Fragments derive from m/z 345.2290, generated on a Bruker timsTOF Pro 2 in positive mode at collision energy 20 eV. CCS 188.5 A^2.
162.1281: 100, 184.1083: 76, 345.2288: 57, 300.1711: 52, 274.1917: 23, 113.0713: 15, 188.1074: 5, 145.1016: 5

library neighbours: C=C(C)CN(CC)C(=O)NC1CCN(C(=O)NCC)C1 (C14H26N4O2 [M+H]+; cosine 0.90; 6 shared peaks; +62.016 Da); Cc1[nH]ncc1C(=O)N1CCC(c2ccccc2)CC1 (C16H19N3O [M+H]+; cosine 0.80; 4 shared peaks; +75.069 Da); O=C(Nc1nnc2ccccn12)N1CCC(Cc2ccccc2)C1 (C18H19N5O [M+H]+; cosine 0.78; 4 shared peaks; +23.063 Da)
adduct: [M+H]+
formula: C19H28N4O2
fragments: 300.1711 C17H22N3O2+; 274.1917 C16H24N3O+; 184.1083 C8H14N3O2+; 162.1281 C11H16N+; 113.0713 C5H9N2O+
neutral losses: C2H7N (dimethylamine or ethylamine) to 300.1711
groups: urea; benzene ring; pyrrolidine
smiles: CCNC(=O)N1CCC(NC(=O)N2Cc3ccccc3C(C)(C)C2)C1
